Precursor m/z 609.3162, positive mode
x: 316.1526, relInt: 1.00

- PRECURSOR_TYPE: [2M+Na]+
- Formula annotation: C16H23NO4
- Which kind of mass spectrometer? Bruker timsTOF Pro 2
- Which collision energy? 40 eV
- CCS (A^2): 250.8
